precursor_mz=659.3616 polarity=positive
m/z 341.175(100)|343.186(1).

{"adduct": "[2M+Na]+", "formula": "C17H23FN4O", "rdbe": "8", "instrument": "Bruker timsTOF Pro 2", "collision_energy": "20 eV", "ccs": "243.8"}
